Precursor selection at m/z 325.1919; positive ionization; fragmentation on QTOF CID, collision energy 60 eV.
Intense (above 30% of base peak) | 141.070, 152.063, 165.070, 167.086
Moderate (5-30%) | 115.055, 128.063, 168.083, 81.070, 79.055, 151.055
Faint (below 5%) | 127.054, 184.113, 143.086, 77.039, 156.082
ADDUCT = [M+H]+
FRAGMENTS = 168.083 C12H10N+; 167.086 C13H11+; 165.070 C13H9+; 152.063 C12H8+; 141.070 C11H9+; 128.063 C10H8+; 81.070 C6H9+; 79.055 C6H7+
FORMULA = C20H24N2O2
RDBE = 10
SMILES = O=C(NC1CCCOCC1)NC1CC1c1ccc2ccccc2c1
NAME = 3-[(1R,2S)-2-(naphthalen-2-yl)cyclopropyl]-1-(oxepan-4-yl)urea
